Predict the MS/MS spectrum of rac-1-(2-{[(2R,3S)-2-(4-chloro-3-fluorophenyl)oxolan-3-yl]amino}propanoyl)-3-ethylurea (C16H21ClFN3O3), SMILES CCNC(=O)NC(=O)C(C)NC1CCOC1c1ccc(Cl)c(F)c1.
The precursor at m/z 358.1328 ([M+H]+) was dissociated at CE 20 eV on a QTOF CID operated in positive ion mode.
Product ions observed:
{313.0755 [100](C14H15ClFN2O3+) 242.0748 [33](C12H14ClFNO+) 199.0332 [33](C10H9ClFO+) 285.0808 [27](C13H15ClFN2O2+) 198.0485 [4](C10H10ClFN+) 241.0543 [3](C11H11ClFN2O+)}
Collision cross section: 182.5
